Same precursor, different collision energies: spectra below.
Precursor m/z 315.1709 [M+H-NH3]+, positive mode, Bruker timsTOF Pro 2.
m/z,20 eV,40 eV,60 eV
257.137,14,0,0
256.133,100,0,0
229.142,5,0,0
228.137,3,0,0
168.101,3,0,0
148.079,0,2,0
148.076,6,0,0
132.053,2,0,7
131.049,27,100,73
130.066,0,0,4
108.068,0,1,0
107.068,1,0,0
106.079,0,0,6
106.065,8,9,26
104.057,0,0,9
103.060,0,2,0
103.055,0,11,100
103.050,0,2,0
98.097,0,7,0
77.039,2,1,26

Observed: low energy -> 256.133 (C16H18NO2+) base peak; high energy -> 103.055 (C8H7+) base peak.
Give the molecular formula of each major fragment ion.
256.133 C16H18NO2+; 131.049 C9H7O+; 106.065 C7H8N+; 103.055 C8H7+; 77.039 C6H5+
Identify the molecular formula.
C18H25N3O3
Connectivity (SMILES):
CC(=O)NC(CC(=O)N(CC(N)=O)C1CCCC1)c1ccccc1
